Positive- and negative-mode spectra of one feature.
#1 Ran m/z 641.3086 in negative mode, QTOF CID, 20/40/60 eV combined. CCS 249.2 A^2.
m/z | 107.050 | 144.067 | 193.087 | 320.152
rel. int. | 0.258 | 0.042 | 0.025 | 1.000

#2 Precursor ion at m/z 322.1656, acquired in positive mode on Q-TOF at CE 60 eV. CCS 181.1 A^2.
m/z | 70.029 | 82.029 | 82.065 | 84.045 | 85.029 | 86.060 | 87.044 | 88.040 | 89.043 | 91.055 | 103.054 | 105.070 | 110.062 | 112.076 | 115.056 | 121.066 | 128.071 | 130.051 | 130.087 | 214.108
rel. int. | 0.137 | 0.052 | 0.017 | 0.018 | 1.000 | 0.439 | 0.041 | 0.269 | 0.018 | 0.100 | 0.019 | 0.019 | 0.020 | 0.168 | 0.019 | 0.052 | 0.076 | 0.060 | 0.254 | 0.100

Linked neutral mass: 321.1579 from 641.3086 as [2M-H]-; 321.1583 from 322.1656 as [M+H]+
Determine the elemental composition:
C17H23NO5
Major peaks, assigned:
from the [2M-H]- precursor, 320.152 C17H22NO5-, 144.067 C6H10NO3-, 107.050 C7H7O-
Give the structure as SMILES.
Cc1cccc(OCCCC(=O)N2CCOC(CC(=O)O)C2)c1
